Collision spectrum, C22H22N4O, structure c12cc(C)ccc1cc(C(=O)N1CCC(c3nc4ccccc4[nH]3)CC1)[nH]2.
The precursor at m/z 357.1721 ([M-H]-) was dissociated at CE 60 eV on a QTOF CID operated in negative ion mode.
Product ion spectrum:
117.0462 3% | 130.0539 7% | 130.0664 11% | 131.0614 3% | 143.0619 18% | 156.0686 12% | 157.0761 3% | 169.0769 6% | 170.0717 4% | 171.0933 5% | 183.0925 2% | 198.1037 23% | 200.1194 100%
